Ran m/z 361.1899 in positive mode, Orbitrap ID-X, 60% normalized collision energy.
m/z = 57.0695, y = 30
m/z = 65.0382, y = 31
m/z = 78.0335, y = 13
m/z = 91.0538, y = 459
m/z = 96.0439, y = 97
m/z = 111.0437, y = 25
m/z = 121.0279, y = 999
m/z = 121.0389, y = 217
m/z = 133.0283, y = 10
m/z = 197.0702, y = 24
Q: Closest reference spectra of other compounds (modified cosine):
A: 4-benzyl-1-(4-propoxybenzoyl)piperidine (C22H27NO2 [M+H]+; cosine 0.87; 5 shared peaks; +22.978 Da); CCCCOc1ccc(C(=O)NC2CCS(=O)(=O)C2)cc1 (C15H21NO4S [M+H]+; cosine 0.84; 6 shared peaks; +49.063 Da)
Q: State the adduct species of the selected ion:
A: [M+H]+
Q: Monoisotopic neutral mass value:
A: 360.1838
Q: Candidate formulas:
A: C16H29FN4S2 (+2.4 ppm), C17H29ClN2O4 (+2.9 ppm), C23H24N2O2 (-3.2 ppm), C15H26ClFN6O (-4.0 ppm), C11H21F5N8 (+4.7 ppm); 27 CHNOPSFCl formulas within 5 ppm
Q: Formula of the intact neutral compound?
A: C23H24N2O2
Q: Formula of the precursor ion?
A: C23H25N2O2+
Q: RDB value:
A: 13
Q: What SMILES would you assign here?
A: CC(C)COc1ccc(C(=O)N(Cc2ccccc2)c2ccccn2)cc1
